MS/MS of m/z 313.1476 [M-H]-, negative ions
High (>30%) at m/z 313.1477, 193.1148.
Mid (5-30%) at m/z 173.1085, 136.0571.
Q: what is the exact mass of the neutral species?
314.1543
Which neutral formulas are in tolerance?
C19H23ClN2 (-0.3 ppm), C17H19FN4O (+1.9 ppm), C9H23FN6O3S (+3.9 ppm); 35 CHNOPSFCl formulas within 10 ppm
Which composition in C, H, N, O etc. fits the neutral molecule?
C17H19FN4O
Which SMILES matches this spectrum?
CC1CN(C(=O)Nc2cccnc2)CCN1c1ccccc1F
Which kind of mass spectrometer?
Bruker timsTOF Pro 2
CE:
20 eV
CCS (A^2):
178.4
